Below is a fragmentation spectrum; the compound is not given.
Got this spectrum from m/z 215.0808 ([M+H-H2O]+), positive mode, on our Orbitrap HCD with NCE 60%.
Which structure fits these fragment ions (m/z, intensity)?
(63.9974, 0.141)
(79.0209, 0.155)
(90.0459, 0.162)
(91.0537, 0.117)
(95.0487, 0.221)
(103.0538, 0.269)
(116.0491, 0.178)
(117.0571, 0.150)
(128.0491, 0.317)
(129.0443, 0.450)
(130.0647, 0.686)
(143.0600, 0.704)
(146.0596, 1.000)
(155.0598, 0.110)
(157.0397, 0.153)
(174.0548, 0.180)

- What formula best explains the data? C12H12N2O3
- Please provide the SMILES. c1(-n2ccc(C(=O)O)n2)cc(C)ccc1OC
